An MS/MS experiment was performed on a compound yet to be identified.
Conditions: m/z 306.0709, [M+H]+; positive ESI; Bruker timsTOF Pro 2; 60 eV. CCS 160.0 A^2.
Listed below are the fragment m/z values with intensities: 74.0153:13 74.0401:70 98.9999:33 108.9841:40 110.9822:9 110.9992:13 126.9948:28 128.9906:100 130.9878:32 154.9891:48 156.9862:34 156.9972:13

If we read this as [M+H]+, the neutral should be 306.0709 - 1.0073 = 305.0636 Da.
Mass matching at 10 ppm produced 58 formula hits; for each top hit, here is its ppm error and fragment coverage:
C13H14ClF2NO3 +2.0 ppm, 100%
C12H14F2NO4P +2.5 ppm, 100%
C11H13F2N3O3S -3.1 ppm, 100%
C12H17FNO3PS -4.8 ppm, 100%
Both C13H14ClF2NO3 and C12H14F2NO4P annotate the same product ions, yet the formula is C13H14ClF2NO3 (+2.0 ppm, RDBE 6).
Top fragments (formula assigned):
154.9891 C7H4ClO2+, loss of C6H11F2NO
128.9906 C6H3ClF+, loss of C7H12FNO3
126.9948 C6H4ClO+, loss of C7H11F2NO2
108.9841 C6H2Cl+, loss of C7H13F2NO3
98.9999 C5H4Cl+, loss of C8H11F2NO3
Portions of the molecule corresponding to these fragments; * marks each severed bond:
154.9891 *Oc1ccc(Cl)cc1C(*)=O
126.9948 *Oc1ccc(Cl)cc1*
108.9841 *c1ccc(Cl)cc1*
Assigned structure CC1COCCN1C(=O)c1cc(Cl)ccc1OC(F)F; molecular formula C13H14ClF2NO3.
